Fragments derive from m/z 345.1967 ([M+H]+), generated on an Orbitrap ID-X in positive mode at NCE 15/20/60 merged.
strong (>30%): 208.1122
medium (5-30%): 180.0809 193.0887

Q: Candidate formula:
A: C23H24N2O
Q: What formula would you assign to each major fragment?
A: 208.1122 C15H14N+, 193.0887 C14H11N+, 180.0809 C13H10N+
Q: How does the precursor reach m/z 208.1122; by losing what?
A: C8H11NO
Q: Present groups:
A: methoxy, secondary amine, benzene ring, indole
Q: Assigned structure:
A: CCn1c2ccccc2c2cc(CNCc3ccccc3OC)ccc21
Q: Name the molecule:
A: HLCL-61
